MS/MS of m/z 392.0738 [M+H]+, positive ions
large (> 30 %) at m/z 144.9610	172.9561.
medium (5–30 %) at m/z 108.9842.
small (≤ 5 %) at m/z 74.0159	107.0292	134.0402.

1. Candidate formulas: C10H19Cl2N5O7 (+0.9 ppm), C9H18F5N3O4S2 (+1.6 ppm), C19H16Cl2FN3O (+2.8 ppm), C12H10ClF4N9 (-4.8 ppm); 184 CHNOPSFCl formulas within 10 ppm
2. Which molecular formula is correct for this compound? C19H16Cl2FN3O
3. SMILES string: N#Cc1c(F)cccc1CN1CCN(C(=O)c2c(Cl)cccc2Cl)CC1
4. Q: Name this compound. 2-{[4-(2,6-dichlorobenzoyl)piperazin-1-yl]methyl}-6-fluorobenzonitrile
5. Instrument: Bruker timsTOF Pro 2
6. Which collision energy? 60 eV
7. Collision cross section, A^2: 188.0
